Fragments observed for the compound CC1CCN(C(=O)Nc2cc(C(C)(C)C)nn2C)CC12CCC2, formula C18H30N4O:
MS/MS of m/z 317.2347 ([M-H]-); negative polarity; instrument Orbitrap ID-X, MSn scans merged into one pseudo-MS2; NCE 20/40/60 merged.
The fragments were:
317.2346;100 (C18H29N4O-)
178.0985;40 (C9H12N3O-)
162.0672;21 (C8H8N3O-)
152.1191;18 (C8H14N3-)
137.0958;9 (C7H11N3-)
163.0749;5 (C8H9N3O-)
41.9983;4 (CNO-)
136.1127;3 (C9H14N-)
147.0438;3 (C7H5N3O-)
92.0506;3 (C6H6N-)
148.0516;3 (C7H6N3O-)
289.2029;2 (C16H25N4O-)
